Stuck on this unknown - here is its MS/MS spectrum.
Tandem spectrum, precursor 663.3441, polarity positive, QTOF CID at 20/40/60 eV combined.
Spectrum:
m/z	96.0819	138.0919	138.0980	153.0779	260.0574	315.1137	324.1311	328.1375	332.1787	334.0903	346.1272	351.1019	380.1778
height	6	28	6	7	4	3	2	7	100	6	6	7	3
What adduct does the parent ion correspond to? [2M+H]+. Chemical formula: C18H22FN3O2. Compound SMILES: CCC(NC(=O)NC1CC1c1cccc(F)c1)c1c(C)noc1C. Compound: 1-[1-(3,5-dimethyl-1,2-oxazol-4-yl)propyl]-3-[(1R,2S)-2-(3-fluorophenyl)cyclopropyl]urea.
